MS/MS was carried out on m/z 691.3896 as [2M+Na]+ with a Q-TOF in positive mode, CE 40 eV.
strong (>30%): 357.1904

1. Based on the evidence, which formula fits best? C17H26N4O3
